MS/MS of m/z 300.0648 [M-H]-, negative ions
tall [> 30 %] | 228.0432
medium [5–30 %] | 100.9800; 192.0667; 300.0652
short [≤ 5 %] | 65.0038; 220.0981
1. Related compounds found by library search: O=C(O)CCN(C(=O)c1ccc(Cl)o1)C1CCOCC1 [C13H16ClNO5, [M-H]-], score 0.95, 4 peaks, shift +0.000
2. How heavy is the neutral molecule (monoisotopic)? 301.0717
3. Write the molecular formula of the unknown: C13H16ClNO5
4. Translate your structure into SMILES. O=C(O)CCN(CC1CCCO1)C(=O)c1ccc(Cl)o1
5. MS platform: Bruker timsTOF Pro 2
6. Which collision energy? stepped 20/40/60 eV
7. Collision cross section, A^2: 171.7
